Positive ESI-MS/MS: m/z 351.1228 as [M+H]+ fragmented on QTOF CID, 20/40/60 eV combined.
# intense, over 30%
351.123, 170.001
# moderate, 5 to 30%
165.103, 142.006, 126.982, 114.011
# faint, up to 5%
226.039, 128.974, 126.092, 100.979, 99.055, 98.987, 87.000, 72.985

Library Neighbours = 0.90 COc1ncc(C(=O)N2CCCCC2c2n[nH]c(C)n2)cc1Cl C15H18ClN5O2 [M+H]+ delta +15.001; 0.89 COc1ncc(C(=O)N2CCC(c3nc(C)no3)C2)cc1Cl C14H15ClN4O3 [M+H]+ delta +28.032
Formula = C16H19ClN4O3
Smiles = COc1ncc(C(=O)NC2CCC(Cc3nnc(C)o3)C2)cc1Cl
